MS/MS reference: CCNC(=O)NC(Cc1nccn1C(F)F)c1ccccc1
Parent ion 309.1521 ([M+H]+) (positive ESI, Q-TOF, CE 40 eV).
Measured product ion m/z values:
strong (>30%): 221.089 171.092
medium (5-30%): 133.058 106.066
weak (<5%): 169.076 83.061
